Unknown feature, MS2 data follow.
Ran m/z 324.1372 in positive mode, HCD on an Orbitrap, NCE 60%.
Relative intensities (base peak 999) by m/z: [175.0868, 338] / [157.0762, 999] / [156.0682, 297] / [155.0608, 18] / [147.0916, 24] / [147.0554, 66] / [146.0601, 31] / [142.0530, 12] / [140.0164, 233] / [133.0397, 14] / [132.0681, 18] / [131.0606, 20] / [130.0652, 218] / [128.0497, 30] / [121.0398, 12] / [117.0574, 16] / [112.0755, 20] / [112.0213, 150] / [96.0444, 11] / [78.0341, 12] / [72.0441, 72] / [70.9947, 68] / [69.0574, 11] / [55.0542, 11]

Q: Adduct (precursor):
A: [M+H]+
Q: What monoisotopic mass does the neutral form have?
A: 323.1304
Q: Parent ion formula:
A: C15H22N3O3S+
Q: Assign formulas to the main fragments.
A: 175.0868 C10H11N2O+, 157.0762 C10H9N2+, 147.0554 C8H7N2O+, 140.0164 C6H6NOS+, 130.0652 C9H8N+, 112.0213 C5H6NS+, 72.0441 C3H6NO+, 70.9947 C3H3S+
Q: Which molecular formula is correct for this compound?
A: C15H21N3O3S
Q: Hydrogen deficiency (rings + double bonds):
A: 7
Q: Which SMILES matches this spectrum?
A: CS(=O)(=O)C1CCN(C(=O)c2cccnc2N2CCCC2)C1
